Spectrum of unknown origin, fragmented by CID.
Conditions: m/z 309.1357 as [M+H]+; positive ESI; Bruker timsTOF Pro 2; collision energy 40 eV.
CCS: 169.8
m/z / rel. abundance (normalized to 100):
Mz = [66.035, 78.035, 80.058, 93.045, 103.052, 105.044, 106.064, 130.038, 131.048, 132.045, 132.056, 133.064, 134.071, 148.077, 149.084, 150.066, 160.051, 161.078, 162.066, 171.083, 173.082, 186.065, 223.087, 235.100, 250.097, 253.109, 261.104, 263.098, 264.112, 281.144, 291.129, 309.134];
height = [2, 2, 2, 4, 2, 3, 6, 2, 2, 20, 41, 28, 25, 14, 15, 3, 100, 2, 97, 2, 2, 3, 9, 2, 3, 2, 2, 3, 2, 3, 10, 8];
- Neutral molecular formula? C17H16N4O2
- Structure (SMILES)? Cc1[nH]nc2ncc(C(=O)N3CCCc4cccc(O)c43)cc12
- Name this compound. 1-{3-methyl-2H-pyrazolo[3,4-b]pyridine-5-carbonyl}-1,2,3,4-tetrahydroquinolin-8-ol
